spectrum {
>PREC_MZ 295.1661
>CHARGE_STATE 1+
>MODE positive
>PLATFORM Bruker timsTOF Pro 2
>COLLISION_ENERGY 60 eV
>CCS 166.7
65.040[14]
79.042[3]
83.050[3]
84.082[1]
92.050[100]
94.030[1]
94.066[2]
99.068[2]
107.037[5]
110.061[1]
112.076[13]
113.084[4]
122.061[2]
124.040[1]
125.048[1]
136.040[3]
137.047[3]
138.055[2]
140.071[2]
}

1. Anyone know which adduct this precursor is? [M+H]+
2. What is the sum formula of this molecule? C15H22N2O4
3. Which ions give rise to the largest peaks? 113.084 C6H11NO+; 112.076 C6H10NO+; 107.037 C6H5NO+; 92.050 C6H6N+; 83.050 C5H7O+; 65.040 C5H5+
4. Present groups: methoxy, tertiary amine, pyridine, morpholine
5. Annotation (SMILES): COc1ccnc(CN2CCOCC23CCOC3)c1OC
